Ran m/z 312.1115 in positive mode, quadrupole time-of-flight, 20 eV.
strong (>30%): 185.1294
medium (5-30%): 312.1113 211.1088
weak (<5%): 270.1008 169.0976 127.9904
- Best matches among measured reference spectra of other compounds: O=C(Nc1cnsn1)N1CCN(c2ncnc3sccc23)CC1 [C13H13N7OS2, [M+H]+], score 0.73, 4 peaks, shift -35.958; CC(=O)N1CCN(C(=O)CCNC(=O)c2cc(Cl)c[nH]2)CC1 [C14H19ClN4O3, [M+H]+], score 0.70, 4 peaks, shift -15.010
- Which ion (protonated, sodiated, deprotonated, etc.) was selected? [M+H]+
- Neutral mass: 311.1037
- Composition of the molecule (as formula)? C14H18ClN3O3
- Ring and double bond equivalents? 7
- SMILES: CC(=O)N1CCOC2CCN(C(=O)c3cc(Cl)c[nH]3)CC21
